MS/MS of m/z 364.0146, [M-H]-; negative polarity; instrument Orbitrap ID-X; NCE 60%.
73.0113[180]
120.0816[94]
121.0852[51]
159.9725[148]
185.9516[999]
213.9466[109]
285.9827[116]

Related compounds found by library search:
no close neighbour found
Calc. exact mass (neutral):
365.0222
So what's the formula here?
C17H13Cl2NO4
Precursor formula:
C17H12Cl2NO4-
Structure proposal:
COc1ccc(C(=O)CC2(O)C(=O)Nc3c(Cl)ccc(Cl)c32)cc1
What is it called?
YK-4-279
